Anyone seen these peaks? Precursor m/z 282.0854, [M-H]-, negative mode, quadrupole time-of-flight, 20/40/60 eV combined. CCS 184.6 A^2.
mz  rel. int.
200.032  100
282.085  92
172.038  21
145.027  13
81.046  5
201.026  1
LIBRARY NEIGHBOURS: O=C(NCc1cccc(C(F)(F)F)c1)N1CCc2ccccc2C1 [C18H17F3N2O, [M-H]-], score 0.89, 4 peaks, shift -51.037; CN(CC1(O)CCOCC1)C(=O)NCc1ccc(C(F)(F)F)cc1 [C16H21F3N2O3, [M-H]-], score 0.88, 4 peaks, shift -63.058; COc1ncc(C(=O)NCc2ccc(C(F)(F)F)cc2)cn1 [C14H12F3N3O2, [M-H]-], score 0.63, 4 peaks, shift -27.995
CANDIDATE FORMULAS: C10H19ClFN3OS (+1.9 ppm), C13H12F3N3O (-2.0 ppm), C10H21NO4S2 (+5.2 ppm), C10H13F4N3O2 (-6.1 ppm), C11H14FN5OS (+8.4 ppm); 29 CHNOPSFCl formulas within 10 ppm
FORMULA: C13H12F3N3O
FRAGMENTS: 172.038 C8H5F3N-, 145.027 C7H4F3-, 81.046 C4H5N2-
GROUPS: amide; benzene ring; pyrazole; trifluoromethyl
SMILES: c1cc(C(F)(F)F)ccc1CNC(=O)c1ccnn1C
